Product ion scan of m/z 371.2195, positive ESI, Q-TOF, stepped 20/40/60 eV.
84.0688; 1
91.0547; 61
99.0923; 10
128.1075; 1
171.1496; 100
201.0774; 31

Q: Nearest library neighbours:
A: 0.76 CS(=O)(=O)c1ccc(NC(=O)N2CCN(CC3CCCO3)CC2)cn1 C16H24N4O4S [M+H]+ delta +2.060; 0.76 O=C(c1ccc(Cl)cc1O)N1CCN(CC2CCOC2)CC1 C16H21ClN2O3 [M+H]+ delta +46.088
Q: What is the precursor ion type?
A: [M+H]+
Q: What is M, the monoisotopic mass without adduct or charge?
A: 370.2117
Q: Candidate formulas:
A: C19H26N6O2 (+1.3 ppm), C11H31ClN10S (-5.4 ppm), C17H25F3N6 (+8.0 ppm); 51 CHNOPSFCl formulas within 10 ppm
Q: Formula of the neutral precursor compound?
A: C19H26N6O2
Q: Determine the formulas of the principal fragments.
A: 201.0774 C10H9N4O+, 171.1496 C9H19N2O+, 91.0547 C7H7+
Q: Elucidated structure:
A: O=C(Nc1cn(Cc2ccccc2)nn1)N1CCN(CC2CCOC2)CC1
